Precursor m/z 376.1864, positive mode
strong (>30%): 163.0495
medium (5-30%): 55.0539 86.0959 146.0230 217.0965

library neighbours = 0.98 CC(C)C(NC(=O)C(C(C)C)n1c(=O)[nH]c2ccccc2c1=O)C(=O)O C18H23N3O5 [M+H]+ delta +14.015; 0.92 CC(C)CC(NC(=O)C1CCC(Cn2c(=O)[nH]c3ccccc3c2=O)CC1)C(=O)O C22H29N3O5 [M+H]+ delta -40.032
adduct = [M+H]+
neutral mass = 375.1794
candidate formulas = C19H25N3O5 (-0.8 ppm), C22H30ClNS (+1.0 ppm), C22H24F3NO (-5.0 ppm); 33 CHNOPSFCl formulas within 5 ppm
formula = C19H25N3O5
fragments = 217.0965 C12H13N2O2+; 163.0495 C8H7N2O2+; 146.0230 C8H4NO2+; 86.0959 C5H12N+; 55.0539 C4H7+
rdbe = 9
class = Organic acids and derivatives > Carboxylic acids and derivatives
groups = carboxylic acid; amide; benzene ring; pyrimidine
smiles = O=c1c2ccccc2[nH]c(=O)n1C(C(=O)NC(C(=O)O)C(C)CC)C(C)C
name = EiM07-17671
instrument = Orbitrap ID-X
collision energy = NCE 60%
